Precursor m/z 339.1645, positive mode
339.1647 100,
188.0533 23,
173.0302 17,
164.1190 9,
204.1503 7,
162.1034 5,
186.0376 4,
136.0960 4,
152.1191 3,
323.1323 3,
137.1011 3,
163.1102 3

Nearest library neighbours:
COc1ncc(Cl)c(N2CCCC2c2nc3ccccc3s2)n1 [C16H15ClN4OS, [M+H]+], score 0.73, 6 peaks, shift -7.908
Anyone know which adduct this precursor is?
[M+H]+
Formulas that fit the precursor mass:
C19H22N4S (+2.1 ppm), C11H18N10O3 (+2.6 ppm), C18H27ClN2S (-3.3 ppm), C11H20F6N4O (+9.1 ppm); 46 CHNOPSFCl formulas within 10 ppm
Formula:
C19H22N4S
Which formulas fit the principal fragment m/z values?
204.1503 C12H18N3+, 188.0533 C11H10NS+, 186.0376 C11H8NS+, 173.0302 C10H7NS+, 164.1190 C9H14N3+, 162.1034 C9H12N3+, 152.1191 C8H14N3+
Structure, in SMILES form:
CC(C)(C)c1nccc(N2CCCC2c2nc3ccccc3s2)n1
Q: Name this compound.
2-[1-(2-tert-butylpyrimidin-4-yl)pyrrolidin-2-yl]-1,3-benzothiazole
Instrument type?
Bruker timsTOF Pro 2
Which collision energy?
stepped 20/40/60 eV
CCS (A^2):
179.4
